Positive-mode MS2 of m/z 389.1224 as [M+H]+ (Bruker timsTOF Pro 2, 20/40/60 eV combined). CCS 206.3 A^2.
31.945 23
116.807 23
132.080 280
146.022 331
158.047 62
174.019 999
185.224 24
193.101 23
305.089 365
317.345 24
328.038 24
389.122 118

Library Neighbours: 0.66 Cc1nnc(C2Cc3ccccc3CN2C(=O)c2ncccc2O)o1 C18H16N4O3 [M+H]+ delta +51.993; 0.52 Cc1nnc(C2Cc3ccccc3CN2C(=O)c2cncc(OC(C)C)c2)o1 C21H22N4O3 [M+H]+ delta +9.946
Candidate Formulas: C19H15F3N4O2 (+1.1 ppm), C10H22F5N4O2PS (+7.7 ppm), C15H20N2O10 (+8.6 ppm); 157 CHNOPSFCl formulas within 10 ppm
Formula: C19H15F3N4O2
Fragments: 146.022 C6H3F3N+; 132.080 C9H10N+
Groups: amide, benzene ring, pyridine, trifluoromethyl
Smiles: Cc1nnc(C2Cc3ccccc3CN2C(=O)c2ccc(C(F)(F)F)nc2)o1
